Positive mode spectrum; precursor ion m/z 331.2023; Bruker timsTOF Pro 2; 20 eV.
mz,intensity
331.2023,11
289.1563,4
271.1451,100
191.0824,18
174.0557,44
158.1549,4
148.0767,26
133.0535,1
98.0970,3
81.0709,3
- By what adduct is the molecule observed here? [M+H]+
- How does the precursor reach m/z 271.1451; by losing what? C3H8O
- Give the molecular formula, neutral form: C19H26N2O3
- RDB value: 8
- 2D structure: COc1ccc2[nH]c(C(=O)NC3CCC(OC(C)C)CC3)cc2c1
